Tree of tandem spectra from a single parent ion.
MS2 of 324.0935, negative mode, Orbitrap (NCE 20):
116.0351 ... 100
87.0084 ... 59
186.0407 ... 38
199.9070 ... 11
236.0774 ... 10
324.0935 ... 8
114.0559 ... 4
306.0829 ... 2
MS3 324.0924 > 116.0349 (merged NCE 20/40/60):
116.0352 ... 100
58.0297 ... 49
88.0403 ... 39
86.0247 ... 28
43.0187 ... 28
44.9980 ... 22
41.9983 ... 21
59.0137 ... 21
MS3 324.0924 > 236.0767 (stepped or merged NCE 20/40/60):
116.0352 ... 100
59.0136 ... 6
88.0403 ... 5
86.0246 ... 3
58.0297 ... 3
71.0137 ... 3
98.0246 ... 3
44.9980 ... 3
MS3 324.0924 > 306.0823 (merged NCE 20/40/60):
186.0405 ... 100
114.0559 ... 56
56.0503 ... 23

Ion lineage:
C11H18NO10- -(C7H12O7)-> C4H6NO3-
C11H18NO10- -(C3H4O3)-> C8H14NO7-
C11H18NO10- -(H2O)-> C11H16NO9-
Anyone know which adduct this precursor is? [M-H]-
Proposed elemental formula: C11H19NO10
Biosynthetic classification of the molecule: Carbohydrates > Aminosugars and aminoglycosides > Aminosugars
Structure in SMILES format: O=C(CO)NC1C(O)CC(O)(C(=O)O)OC1C(O)C(O)CO
Chemical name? 3,5-Dideoxy-5-((Hydroxyacetyl)amino)-D-glycero-D-galacto-2-nonulosonic Acid
